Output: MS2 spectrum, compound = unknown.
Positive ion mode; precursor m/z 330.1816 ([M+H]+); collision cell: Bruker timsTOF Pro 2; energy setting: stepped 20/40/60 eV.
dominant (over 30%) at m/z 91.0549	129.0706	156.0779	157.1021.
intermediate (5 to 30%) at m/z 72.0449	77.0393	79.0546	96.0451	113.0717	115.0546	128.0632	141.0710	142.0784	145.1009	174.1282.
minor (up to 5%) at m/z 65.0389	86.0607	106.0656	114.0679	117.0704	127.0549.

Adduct [M+H]+ -> M = 330.1816 - 1.0073 = 329.1743 Da
Entry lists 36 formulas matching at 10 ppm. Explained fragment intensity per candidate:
C18H23N3O3 +1.2 ppm, 99%
C12H24N7O2P +4.3 ppm, 95%
C11H20FN9O2 +5.8 ppm, 95%
C16H22F3N3O +8.6 ppm, 85%
C14H19N9O +9.3 ppm, 89%
Best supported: C18H23N3O3, mass error +1.2 ppm, RDBE 9.
Formulas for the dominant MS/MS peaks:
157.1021 C12H13+, loss of C6H11N3O3
156.0779 C6H10N3O2+, loss of C12H14O
142.0784 C11H10+, loss of C7H14N3O3
141.0710 C11H9+, loss of C7H15N3O3
129.0706 C10H9+, loss of C8H15N3O3
128.0632 C10H8+, loss of C8H16N3O3
115.0546 C9H7+, loss of C9H17N3O3
91.0549 C7H7+, loss of C11H17N3O3; benzyl/tropylium
79.0546 C6H7+, loss of C12H17N3O3
Observed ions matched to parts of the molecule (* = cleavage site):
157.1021 *CC1(C(*)c2ccccc2)CCC1
156.0779 *NC(=O)Nc1c(C)noc1C
142.0784 *C(c1ccccc1)C1(*)CCC1
141.0710 *C(c1ccccc1)C1(*)CCC1
The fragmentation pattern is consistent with Cc1noc(C)c1NC(=O)NC(c1ccccc1)C1(CO)CCC1, formula C18H23N3O3.
